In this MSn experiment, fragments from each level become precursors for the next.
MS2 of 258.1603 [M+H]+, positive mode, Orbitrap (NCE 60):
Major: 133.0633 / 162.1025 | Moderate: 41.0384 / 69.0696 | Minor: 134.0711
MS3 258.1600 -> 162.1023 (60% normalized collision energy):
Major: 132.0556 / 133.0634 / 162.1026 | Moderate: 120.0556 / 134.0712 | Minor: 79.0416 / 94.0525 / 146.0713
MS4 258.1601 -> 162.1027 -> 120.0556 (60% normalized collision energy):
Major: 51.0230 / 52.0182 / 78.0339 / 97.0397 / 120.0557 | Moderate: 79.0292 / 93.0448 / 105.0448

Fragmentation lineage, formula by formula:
C15H20N3O+ -(C6H8O)-> C9H12N3+ -(C3H6)-> C6H6N3+
1. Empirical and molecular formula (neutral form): C15H19N3O
2. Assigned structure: C1(C(C)C(=O)N2c3ccncc3N3CCC2C3)CC1
